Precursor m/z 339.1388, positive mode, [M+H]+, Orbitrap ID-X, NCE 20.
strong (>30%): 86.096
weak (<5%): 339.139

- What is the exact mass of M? 338.1314
- Major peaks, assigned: 86.096 C5H12N+
- Formula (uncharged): C17H18N6S
- Degrees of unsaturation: 12
- Does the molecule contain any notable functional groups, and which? tertiary amine, benzene ring, pyridine
- Top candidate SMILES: CCN(CC)Cc1nnc2sc(-c3ccc4ccccc4n3)nn12
